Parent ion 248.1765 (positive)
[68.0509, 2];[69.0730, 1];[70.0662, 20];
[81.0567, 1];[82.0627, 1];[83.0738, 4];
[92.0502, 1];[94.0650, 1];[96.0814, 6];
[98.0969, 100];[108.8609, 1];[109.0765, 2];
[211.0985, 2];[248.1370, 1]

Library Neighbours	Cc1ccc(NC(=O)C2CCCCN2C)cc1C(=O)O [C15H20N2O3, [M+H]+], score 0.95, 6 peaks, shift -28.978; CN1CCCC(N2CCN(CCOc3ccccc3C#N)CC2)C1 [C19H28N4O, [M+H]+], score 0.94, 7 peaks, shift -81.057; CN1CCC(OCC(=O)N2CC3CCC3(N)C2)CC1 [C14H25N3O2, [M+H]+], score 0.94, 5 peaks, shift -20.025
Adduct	[M+H]+
Neutral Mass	247.1685
Formula	C14H21N3O
Fragments	98.0969 C6H12N+, 96.0814 C6H10N+, 83.0738 C5H9N+, 70.0662 C4H8N+
Smiles	CC(=O)Nc1ccccc1NC1CCN(C)CC1
Instrument	Bruker timsTOF Pro 2
Collision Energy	40 eV
Ccs	221.4
